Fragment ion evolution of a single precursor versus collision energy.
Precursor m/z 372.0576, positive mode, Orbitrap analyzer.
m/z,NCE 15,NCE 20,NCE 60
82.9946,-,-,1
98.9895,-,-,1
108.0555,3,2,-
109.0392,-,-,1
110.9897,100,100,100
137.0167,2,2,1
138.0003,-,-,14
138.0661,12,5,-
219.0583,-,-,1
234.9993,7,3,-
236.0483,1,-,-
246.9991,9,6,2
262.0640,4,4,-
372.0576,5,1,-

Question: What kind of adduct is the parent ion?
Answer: [M+H]+
Question: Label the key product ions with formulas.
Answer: 138.0661 C6H8N3O+, 138.0003 C6H4NOS+
Question: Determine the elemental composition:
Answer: C16H13N5O2S2
Question: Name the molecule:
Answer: 1-METHYL-N-({5-[3-(THIOPHEN-2-YL)-1,2,4-OXADIAZOL-5-YL]THIOPHEN-2-YL}METHYL)-1H-PYRAZOLE-5-CARBOXAMIDE
Question: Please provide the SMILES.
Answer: c1cnn(C)c1C(=O)NCc1ccc(-c2nc(-c3cccs3)no2)s1
